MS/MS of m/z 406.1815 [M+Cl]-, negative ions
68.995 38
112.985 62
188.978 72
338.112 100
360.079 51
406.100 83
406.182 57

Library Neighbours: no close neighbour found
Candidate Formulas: C20H26FN5O (-0.1 ppm), C16H31F2NO6 (+0.4 ppm), C11H29N7O7 (-2.0 ppm), C15H26F5N5 (+3.4 ppm); 21 CHNOPSFCl formulas within 5 ppm
Formula: C20H26FN5O
Smiles: Cc1nn(-c2ccc(F)cc2)cc1CNC(=O)NC1CCN2CCCCC12
Name: 3-{[1-(4-fluorophenyl)-3-methyl-1H-pyrazol-4-yl]methyl}-1-(octahydroindolizin-1-yl)urea
Instrument: Orbitrap ID-X
Collision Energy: merged NCE 15/20/60
